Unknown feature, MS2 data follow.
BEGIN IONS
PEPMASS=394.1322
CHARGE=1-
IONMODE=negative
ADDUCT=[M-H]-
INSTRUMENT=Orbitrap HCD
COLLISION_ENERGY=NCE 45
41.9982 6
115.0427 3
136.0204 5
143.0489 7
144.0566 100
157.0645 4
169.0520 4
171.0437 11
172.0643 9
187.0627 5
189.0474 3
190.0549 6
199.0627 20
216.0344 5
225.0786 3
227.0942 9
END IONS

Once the [M-H]- adduct is accounted for, M = 394.1322 + 1.0073 = 395.1395 Da.
Of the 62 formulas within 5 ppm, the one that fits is C20H18FN5O3 (+0.3 ppm, RDBE 14).
Explained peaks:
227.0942 C12H11N4O-, loss of C8H6FNO2
199.0627 C10H7N4O-, loss of C10H10FNO2
190.0549 C10H7FN2O-, loss of C10H10N3O2
171.0437 C9H5N3O-, loss of C11H12FN2O2
144.0566 C8H6N3-, loss of C12H11FN2O3
143.0489 C8H5N3-, loss of C12H12FN2O3
41.9982 CNO-, loss of C19H17FN4O2; cyanate
The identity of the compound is COc1ccc(C2=NOC(CNC(=O)c3cn[nH]c3-c3ccncc3)C2)cc1F, formula C20H18FN5O3.
